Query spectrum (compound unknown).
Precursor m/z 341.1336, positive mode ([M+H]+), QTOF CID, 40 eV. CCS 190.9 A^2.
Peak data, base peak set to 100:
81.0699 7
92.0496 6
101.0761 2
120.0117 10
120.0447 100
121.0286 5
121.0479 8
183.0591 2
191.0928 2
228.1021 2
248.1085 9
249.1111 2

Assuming [M+H]+, subtracting the adduct gives 341.1336 - 1.0073 = 340.1263 Da for the neutral.
Tolerance 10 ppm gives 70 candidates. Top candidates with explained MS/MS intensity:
C14H15F3N6O +1.1 ppm, 100%
C16H21FN2O3S +1.9 ppm, 100%
C12H20F3N4O2P -3.7 ppm, 99%
Fragment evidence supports C16H21FN2O3S and C14H15F3N6O equally; accepted formula C16H21FN2O3S at +1.9 ppm with RDBE 7.
Assign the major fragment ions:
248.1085 C14H15FNO2+, loss of C2H7NOS
120.0447 C7H6NO+, loss of C9H16FNO2S
120.0117 C3H6NO2S+, loss of C13H16FNO
92.0496 C6H6N+, loss of C10H16FNO3S
81.0699 C6H9+, loss of C10H13FN2O3S
The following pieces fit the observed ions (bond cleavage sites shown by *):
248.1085 *C(=O)c1ccc(NC(=O)C2CCC(F)CC2)cc1
120.0117 *C(=O)N=S(C)(C)=O
92.0496 *Nc1ccc(*)cc1
81.0699 *C1CCC(*)CC1
Assigned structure S(C)(C)(=O)=NC(=O)c1ccc(NC(=O)C2CCC(F)CC2)cc1; molecular formula C16H21FN2O3S.
